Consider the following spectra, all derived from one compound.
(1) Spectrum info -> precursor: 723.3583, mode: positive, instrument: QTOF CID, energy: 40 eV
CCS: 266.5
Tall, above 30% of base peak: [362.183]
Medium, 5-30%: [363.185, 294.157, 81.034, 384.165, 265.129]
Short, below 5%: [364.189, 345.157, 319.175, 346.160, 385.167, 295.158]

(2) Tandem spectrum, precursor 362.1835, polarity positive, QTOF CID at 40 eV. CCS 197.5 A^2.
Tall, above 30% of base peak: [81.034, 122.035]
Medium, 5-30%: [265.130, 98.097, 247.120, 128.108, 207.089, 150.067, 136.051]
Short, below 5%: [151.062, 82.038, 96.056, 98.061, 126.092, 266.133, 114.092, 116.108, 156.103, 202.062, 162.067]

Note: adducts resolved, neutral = 361.1755 from 723.3583 as [2M+H]+; 361.1762 from 362.1835 as [M+H]+.
FORMULA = C17H23N5O4
FRAGMENTS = from the [2M+H]+ precursor, 362.183 C17H24N5O4+, 294.157 C13H20N5O3+, 265.129 C12H17N4O3+, 81.034 C5H5O+
SMILES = CC1CN(C(=O)Cn2cc(NC(=O)NCc3ccco3)cn2)CC(C)O1
